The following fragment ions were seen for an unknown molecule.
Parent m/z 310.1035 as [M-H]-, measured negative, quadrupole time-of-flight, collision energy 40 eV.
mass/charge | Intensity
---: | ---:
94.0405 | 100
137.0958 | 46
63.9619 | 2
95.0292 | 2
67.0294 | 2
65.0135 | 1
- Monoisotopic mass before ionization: 311.1104
- Give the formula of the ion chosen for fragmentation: C14H17FN3O2S-
- Major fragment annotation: 94.0405 C4H4N3-
- m/z 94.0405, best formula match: C4H4N3-
- What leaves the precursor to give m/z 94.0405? C10H13FO2S
- Give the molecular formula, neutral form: C14H18FN3O2S
- How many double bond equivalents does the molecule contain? 7
- Please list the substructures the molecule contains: sulfonamide; benzene ring; pyrazole; aryl fluoride
- Structure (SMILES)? CC(C)Cn1nccc1NS(=O)(=O)Cc1cccc(F)c1
